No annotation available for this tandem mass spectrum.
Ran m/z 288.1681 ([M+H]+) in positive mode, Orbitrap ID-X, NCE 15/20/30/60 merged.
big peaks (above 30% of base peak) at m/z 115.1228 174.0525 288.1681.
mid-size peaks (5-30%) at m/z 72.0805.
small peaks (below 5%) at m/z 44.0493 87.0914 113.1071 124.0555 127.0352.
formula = C14H20F3N3
smiles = C1CN(Cc2ccc(N)cc2C(F)(F)F)CCN1CC
